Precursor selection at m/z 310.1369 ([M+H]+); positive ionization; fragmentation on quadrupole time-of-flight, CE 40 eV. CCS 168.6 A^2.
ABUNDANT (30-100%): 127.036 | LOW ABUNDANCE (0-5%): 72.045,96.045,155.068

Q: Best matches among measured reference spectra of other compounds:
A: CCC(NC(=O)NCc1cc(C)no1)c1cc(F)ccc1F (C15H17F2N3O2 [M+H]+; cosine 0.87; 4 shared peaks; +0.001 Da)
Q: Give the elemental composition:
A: C15H17F2N3O2
Q: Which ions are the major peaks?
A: 127.036 C7H5F2+; 96.045 C5H6NO+
Q: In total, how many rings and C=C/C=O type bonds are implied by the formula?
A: 8
Q: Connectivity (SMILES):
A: CCC(NC(=O)NCc1cc(C)no1)c1ccc(F)cc1F
